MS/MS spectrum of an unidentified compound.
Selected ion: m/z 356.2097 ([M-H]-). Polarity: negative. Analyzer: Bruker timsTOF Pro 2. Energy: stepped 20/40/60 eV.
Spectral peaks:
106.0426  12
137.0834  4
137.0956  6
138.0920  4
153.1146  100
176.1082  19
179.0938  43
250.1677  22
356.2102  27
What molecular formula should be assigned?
C19H27N5O2
Report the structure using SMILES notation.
CC1(C)CN(C(=O)NCc2n[nH]c(C(C)(C)C)n2)Cc2ccccc2O1
